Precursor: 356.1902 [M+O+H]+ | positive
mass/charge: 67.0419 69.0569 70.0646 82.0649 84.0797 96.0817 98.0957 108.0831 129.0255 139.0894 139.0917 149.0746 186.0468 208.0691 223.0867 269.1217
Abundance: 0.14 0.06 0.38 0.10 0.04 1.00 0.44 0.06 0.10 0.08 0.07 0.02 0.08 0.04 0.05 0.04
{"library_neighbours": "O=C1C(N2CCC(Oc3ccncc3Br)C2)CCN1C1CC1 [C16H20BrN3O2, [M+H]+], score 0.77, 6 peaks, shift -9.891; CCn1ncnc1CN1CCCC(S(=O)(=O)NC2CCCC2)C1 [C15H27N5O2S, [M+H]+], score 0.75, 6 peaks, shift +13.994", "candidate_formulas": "C15H28ClF2N3O (-2.6 ppm), C16H23F2N5O (+2.8 ppm), C15H27F2NO5 (+6.7 ppm); 24 CHNOPSFCl formulas within 10 ppm", "formula": "C16H23F2N5O", "diagnostic_ions": "84.0797 = tetrahydropyridinium (piperidine type); 70.0646 = pyrrolinium (proline/pyrrolidine immonium)", "name": "6-(difluoromethyl)-N-[1-(1-methylpiperidin-4-yl)pyrrolidin-3-yl]pyrimidine-4-carboxamide", "smiles": "c1nc(C(=O)NC2CCN(C3CCN(C)CC3)C2)cc(C(F)F)n1", "instrument": "Bruker timsTOF Pro 2", "collision_energy": "60 eV", "ccs": "184.3"}
